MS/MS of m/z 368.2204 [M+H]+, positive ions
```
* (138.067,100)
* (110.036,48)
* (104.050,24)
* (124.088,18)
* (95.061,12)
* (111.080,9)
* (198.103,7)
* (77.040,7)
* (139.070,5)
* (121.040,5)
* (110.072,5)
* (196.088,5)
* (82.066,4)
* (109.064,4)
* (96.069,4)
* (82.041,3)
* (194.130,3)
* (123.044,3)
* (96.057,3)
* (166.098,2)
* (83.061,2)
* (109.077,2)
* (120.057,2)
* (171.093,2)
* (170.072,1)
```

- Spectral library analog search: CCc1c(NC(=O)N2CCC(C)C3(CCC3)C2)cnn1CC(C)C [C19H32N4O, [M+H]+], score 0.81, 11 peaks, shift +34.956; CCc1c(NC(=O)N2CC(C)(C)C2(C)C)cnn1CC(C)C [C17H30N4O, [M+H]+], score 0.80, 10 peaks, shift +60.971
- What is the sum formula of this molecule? C19H25N7O
- Fragment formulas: 138.067 C6H8N3O+; 124.088 C6H10N3+; 121.040 C6H5N2O+; 110.072 C5H8N3+; 110.036 C4H4N3O+; 104.050 C7H6N+; 95.061 C5H7N2+; 77.040 C6H5+
- Which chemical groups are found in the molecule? amide, benzene ring, pyrazole
- Known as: N-[5-ethyl-1-(2-methylpropyl)-1H-pyrazol-4-yl]-2-(5-phenyl-2H-1,2,3,4-tetrazol-2-yl)propanamide
- Identify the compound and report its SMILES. C(C)(C)Cn1ncc(NC(=O)C(C)n2nnc(-c3ccccc3)n2)c1CC
- Which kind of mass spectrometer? Bruker timsTOF Pro 2
- Which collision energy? 60 eV
- CCS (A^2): 196.8
